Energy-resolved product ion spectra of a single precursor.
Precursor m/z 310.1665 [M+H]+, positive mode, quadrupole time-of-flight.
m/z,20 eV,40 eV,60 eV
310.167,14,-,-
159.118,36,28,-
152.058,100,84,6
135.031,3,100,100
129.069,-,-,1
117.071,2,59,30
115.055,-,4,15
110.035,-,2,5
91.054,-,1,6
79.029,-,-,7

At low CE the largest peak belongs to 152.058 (C5H6N5O+); by high CE, 135.031 (C5H3N4O+) is largest.
Question: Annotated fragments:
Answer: 159.118 C12H15+; 152.058 C5H6N5O+; 135.031 C5H3N4O+; 117.071 C9H9+; 115.055 C9H7+
Question: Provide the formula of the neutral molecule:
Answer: C17H19N5O
Question: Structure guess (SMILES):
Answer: CC(C)c1ccc2c(c1)C(Nc1nc(=O)c3cn[nH]c3[nH]1)CC2
